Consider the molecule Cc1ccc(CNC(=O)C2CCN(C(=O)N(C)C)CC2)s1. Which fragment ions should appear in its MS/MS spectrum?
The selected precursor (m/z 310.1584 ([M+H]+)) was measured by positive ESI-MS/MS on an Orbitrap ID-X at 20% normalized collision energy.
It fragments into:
Peak m/z | height | annotation
--- | --- | ---
111.0262 | 100 | C6H7S+
112.0756 | 60 | C6H10NO+
183.1130 | 9 | C9H15N2O2+
200.1395 | 8 | C9H18N3O2+
265.1009 | 12 | C13H17N2O2S+
310.1582 | 9 | C15H24N3O2S+
